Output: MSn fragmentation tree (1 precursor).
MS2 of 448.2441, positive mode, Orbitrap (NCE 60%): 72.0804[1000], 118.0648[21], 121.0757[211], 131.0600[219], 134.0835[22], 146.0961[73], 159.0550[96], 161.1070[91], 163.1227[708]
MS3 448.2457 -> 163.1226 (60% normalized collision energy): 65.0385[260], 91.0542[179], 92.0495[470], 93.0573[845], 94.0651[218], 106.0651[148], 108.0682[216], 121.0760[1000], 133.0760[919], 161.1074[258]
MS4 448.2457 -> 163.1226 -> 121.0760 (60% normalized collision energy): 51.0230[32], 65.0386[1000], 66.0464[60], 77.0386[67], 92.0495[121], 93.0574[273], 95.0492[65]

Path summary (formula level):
C24H30N7O2+ -(C14H15N5O2)-> C10H15N2+ -(C3H6)-> C7H9N2+
adduct: [M+H]+
formula: C24H29N7O2
smiles: CCCC(NC(=O)Cc1ccc(-n2cnnn2)cc1)C(=O)Nc1cccc(N2CCCC2)c1
